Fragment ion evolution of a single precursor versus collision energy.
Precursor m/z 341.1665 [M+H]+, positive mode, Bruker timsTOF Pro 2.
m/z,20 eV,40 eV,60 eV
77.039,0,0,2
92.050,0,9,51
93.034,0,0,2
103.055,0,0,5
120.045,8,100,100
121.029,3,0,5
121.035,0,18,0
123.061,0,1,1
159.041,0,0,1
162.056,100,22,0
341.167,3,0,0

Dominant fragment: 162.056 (C9H8NO2+) at low energy, 120.045 (C7H6NO+) at high energy.
{"fragments": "162.056 C9H8NO2+; 120.045 C7H6NO+", "formula": "C20H21FN2O2", "smiles": "CC(=O)Nc1ccc(C(=O)N(CCc2cccc(F)c2)C2CC2)cc1", "name": "N-cyclopropyl-4-acetamido-N-[2-(3-fluorophenyl)ethyl]benzamide"}
